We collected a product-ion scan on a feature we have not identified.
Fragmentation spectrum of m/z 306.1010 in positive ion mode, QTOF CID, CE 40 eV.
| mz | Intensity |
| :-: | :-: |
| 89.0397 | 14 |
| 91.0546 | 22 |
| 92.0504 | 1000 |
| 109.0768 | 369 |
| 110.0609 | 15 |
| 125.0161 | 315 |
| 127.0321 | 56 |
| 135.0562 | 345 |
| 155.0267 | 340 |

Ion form [M+H]+; neutral M computed as 306.1010 - 1.0073 = 305.0937.
Candidates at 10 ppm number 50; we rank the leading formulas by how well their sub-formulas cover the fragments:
C8H16ClN9S -0.2 ppm, 100%
C10H13F2N5O4 +0.5 ppm, 100%
C15H16ClN3O2 +2.0 ppm, 100%
The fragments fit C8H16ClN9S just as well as C15H16ClN3O2, but the true formula is C15H16ClN3O2 (+2.0 ppm, RDBE 9).
Interpreting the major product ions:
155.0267 C8H8ClO+, loss of C7H9N3O
135.0562 C7H7N2O+, loss of C8H10ClNO
127.0321 C7H8Cl+, loss of C8H9N3O2
125.0161 C7H6Cl+, loss of C8H11N3O2; chlorobenzyl
109.0768 C6H9N2+, loss of C9H8ClNO2
92.0504 C6H6N+, loss of C9H11ClN2O2
Substructure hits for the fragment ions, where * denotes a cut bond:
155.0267 *Cc1c(Cl)cccc1OC
135.0562 *C(=O)NCc1ccccn1
127.0321 *Cc1c(*)cccc1Cl
125.0161 *Cc1c(*)cccc1Cl
Hence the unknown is COc1cccc(Cl)c1CNC(=O)NCc1ccccn1, corresponding to C15H16ClN3O2.
